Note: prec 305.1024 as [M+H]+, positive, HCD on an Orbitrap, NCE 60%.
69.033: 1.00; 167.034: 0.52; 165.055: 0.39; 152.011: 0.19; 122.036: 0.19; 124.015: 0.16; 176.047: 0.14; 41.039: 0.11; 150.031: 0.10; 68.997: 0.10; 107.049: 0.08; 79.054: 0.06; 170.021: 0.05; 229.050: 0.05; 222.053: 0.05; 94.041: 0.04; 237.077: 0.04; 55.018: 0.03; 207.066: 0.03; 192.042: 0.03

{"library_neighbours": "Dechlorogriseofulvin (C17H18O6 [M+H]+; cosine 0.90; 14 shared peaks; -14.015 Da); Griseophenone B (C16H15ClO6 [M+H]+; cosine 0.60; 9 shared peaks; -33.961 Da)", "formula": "C16H16O6", "fragments": "176.047 C10H8O3+; 167.034 C8H7O4+; 165.055 C9H9O3+; 152.011 C7H4O4+; 124.015 C6H4O3+; 122.036 C7H6O2+; 69.033 C4H5O+; 41.039 C3H5+", "class": "Organoheterocyclic compounds / Benzofurans", "smiles": "COC1=CC(=O)CC(C)C12Oc1cc(OC)cc(O)c1C2=O"}
